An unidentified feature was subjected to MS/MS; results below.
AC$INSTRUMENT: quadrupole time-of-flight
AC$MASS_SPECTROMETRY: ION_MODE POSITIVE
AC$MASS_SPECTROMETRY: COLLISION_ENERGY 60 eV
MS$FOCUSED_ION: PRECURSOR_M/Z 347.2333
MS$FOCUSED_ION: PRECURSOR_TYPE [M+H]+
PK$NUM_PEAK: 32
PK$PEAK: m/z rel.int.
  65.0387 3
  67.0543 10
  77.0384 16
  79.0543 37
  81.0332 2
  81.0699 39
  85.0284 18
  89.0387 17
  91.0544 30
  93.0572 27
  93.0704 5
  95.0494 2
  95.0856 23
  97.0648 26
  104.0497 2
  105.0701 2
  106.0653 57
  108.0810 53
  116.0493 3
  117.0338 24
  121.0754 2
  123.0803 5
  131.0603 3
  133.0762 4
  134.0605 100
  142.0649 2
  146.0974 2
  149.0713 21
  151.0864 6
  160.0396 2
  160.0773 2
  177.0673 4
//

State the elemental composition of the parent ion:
C20H31N2O3+
Which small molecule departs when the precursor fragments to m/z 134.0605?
C12H23NO2
Which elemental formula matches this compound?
C20H30N2O3
Present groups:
amide; benzene ring
Proposed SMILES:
CCC(C)NC(=O)c1ccc(NC(=O)CCC2CCCCO2)c(C)c1
